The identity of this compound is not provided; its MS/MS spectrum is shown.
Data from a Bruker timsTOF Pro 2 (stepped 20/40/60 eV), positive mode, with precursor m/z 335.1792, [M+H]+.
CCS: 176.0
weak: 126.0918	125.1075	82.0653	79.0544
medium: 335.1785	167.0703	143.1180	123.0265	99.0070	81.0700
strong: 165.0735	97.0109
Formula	C18H26N2O2S
Smiles	NC(=O)CC1CCN(C(=O)C2(c3cccs3)CCCCC2)CC1
Name	2-{1-[1-(thiophen-2-yl)cyclohexanecarbonyl]piperidin-4-yl}acetamide
